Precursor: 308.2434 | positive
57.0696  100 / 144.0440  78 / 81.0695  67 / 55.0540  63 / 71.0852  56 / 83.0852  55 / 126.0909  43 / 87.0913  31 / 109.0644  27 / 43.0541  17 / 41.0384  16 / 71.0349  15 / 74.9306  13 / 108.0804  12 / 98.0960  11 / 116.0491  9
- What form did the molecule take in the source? [M+H]+
- Neutral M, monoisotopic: 307.2372
- Composition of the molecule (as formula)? C16H29N5O
- State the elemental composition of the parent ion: C16H30N5O+
- Label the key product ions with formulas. 126.0909 C7H12NO+; 109.0644 C7H9O+; 83.0852 C6H11+; 81.0695 C6H9+; 71.0852 C5H11+; 57.0696 C4H9+; 55.0540 C4H7+; 43.0541 C3H7+
- Functional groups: amide
- Annotated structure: CC(C)CCCC(C)NC(=O)C1(n2cnnn2)CCCCC1
- State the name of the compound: N-(6-methylheptan-2-yl)-1-(1H-tetrazol-1-yl)cyclohexanecarboxamide
- MS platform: Orbitrap ID-X
- Collision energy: NCE 60
